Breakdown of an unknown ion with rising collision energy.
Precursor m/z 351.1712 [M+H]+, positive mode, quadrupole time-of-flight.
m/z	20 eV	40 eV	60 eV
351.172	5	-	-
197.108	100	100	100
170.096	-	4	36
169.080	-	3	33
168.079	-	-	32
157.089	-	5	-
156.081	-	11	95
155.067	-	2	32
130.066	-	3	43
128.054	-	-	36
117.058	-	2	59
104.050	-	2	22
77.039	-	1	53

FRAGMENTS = 197.108 C13H13N2+, 104.050 C7H6N+, 77.039 C6H5+
FORMULA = C21H22N2O3
SMILES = OCCOc1ccccc1OCc1nn(-c2ccccc2)c2c1CCC2
